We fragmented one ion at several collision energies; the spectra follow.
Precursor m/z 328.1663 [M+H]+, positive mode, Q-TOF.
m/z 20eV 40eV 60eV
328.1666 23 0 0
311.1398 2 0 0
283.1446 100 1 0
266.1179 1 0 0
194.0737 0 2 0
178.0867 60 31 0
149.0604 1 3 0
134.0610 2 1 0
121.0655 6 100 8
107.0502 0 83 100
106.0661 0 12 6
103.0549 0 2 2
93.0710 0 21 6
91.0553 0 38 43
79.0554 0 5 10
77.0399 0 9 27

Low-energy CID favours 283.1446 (C17H19N2O2+), whereas high-energy CID favours 107.0502 (C7H7O+).
Formula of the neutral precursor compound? C18H21N3O3. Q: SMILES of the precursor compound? CNC(=O)COc1cccc(CNC(C(N)=O)c2ccccc2)c1.
